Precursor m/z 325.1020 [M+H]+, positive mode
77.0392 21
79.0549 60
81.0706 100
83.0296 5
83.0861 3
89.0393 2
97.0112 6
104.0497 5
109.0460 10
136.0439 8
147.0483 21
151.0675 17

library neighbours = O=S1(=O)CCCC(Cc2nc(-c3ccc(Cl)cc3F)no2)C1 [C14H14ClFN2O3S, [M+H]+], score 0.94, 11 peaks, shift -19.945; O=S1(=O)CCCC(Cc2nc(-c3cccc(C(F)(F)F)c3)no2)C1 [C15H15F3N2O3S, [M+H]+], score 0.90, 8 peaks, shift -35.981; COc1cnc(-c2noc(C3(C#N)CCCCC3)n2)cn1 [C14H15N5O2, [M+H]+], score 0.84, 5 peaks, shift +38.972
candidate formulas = C15H17FN2O3S (+1.0 ppm), C10H21ClN6S2 (-3.2 ppm), C14H20Cl2F2N2 (-7.5 ppm), C8H17F4N4O3P (-8.4 ppm), C13H16F4N2OS (+8.6 ppm); 73 CHNOPSFCl formulas within 10 ppm
formula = C15H17FN2O3S
diagnostic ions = 109.0460 = fluorobenzyl
smiles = Cc1ccc(F)c(-c2noc(CC3CCCS(=O)(=O)C3)n2)c1
name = 3-{[3-(2-fluoro-5-methylphenyl)-1,2,4-oxadiazol-5-yl]methyl}-1lambda6-thiane-1,1-dione
instrument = Bruker timsTOF Pro 2
collision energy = 60 eV
ccs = 169.3
